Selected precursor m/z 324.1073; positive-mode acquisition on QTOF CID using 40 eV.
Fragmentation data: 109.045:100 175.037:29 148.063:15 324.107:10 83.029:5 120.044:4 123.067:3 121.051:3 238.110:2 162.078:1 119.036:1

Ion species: [M+H]+
What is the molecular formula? C14H12F3N5O
What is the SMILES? CN(Cc1ccccc1OC(F)(F)F)c1ncnc2nc[nH]c12
